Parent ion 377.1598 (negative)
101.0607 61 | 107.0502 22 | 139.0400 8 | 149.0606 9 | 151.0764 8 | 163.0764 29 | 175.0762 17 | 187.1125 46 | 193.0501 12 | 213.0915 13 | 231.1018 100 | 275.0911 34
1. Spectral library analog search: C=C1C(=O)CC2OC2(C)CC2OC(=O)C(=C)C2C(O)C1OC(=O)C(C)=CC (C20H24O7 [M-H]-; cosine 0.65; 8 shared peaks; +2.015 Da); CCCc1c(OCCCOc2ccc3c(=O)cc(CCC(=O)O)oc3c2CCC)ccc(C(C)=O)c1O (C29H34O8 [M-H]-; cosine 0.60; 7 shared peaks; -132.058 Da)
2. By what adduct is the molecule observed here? [M-H]-
3. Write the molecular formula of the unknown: C20H26O7
4. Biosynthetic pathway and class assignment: Terpenoids; Sesquiterpenoids; Germacrane sesquiterpenoids
5. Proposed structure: C=C1C(=O)OC2C1CC(=O)C(C)C(O)(C(=O)C=CC)C2OC(=O)C(C)CC
6. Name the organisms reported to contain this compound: Ratibida columnifera
7. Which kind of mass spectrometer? Orbitrap ID-X, MSn scans merged into one pseudo-MS2
8. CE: NCE 15/20/40/60 merged
